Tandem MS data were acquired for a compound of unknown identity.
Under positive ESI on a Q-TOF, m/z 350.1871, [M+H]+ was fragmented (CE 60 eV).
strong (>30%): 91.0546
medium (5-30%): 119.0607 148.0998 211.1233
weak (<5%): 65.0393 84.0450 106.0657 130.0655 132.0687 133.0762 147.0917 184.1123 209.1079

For [M+H]+ the neutral molecule weighs 350.1871 - 1.0073 = 349.1798.
Of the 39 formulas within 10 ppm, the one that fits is C21H23N3O2 (+2.3 ppm, RDBE 12).
Annotated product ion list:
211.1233 C14H15N2+, loss of C7H9NO2
148.0998 C9H12N2+, loss of C12H12NO2
130.0655 C9H8N+, loss of C12H16N2O2
119.0607 C7H7N2+, loss of C14H17NO2
91.0546 C7H7+, loss of C14H17N3O2; benzyl/tropylium
84.0450 C4H6NO+, loss of C17H18N2O
Candidate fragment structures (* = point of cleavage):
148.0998 *N1CCCN(*)c2ccccc21
130.0655 *CCN(*)Cc1ccccc1
91.0546 *Cc1ccccc1
84.0450 *C1CCC(=O)N1
The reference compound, O=C1CCC(C(=O)N2CCCN(Cc3ccccc3)c3ccccc32)N1, has the formula C21H23N3O2.
